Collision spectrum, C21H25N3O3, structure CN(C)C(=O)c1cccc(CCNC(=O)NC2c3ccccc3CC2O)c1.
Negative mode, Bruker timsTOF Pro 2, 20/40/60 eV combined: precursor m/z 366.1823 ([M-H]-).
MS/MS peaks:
130.067[100] = C9H8N-;148.078[28] = C9H10NO-;348.172[88] = C21H22N3O2-;366.185[8] = C21H24N3O3-
Collision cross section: 186.1
